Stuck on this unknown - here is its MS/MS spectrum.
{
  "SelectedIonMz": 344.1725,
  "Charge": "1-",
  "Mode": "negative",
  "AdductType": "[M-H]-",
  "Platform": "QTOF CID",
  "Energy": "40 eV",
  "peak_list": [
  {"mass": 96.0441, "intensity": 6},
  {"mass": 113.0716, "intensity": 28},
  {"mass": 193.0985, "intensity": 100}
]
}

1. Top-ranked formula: C17H23N5O3
2. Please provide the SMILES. CCc1cc(NC(=O)N2CCCC2C(=O)NCc2ccco2)n(C)n1
